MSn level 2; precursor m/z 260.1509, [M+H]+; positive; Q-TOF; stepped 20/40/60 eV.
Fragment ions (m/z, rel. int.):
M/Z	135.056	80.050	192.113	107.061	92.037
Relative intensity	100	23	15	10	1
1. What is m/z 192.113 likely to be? C10H14N3O+
2. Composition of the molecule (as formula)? C13H17N5O
3. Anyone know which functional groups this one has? amide; pyridine; pyrazole
4. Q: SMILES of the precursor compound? O=C(NC(C)Cn1cccn1)c1ccc(NC)nc1
5. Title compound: 6-(methylamino)-N-[1-(1H-pyrazol-1-yl)propan-2-yl]pyridine-3-carboxamide
